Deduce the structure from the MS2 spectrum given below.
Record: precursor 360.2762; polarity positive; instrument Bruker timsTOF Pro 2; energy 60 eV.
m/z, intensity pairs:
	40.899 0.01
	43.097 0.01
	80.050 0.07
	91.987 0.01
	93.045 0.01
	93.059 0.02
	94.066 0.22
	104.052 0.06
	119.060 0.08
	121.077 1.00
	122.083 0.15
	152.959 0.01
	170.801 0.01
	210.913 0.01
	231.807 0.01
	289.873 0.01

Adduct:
[M+H]+
Anyone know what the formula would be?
C20H33N5O
Elucidated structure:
CC(C(=O)NC1CC1)N1CCN(Cc2ccc(N(C)C(C)C)nc2)CC1
Which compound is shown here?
N-cyclopropyl-2-[4-({6-[methyl(propan-2-yl)amino]pyridin-3-yl}methyl)piperazin-1-yl]propanamide
